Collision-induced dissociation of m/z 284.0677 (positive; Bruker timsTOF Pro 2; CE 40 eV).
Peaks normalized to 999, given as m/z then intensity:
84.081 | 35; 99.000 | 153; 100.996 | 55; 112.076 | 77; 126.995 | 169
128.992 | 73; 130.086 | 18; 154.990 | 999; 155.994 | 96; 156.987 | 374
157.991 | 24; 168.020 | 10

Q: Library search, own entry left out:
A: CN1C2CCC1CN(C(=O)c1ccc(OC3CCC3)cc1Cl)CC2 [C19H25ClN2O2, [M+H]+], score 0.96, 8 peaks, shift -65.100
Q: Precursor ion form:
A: [M+H]+
Q: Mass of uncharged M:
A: 283.0611
Q: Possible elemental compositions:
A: C13H14ClNO4 (-2.5 ppm), C7H14F4NO4P (+2.7 ppm), C10H15ClFNO5 (-6.6 ppm), C15H10FN3S (+8.8 ppm); 37 CHNOPSFCl formulas within 10 ppm
Q: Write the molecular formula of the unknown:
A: C13H14ClNO4
Q: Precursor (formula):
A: C13H15ClNO4+
Q: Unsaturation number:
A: 7
Q: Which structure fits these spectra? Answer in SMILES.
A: CN(C(=O)c1ccc(O)c(Cl)c1)C1CC(C(=O)O)C1
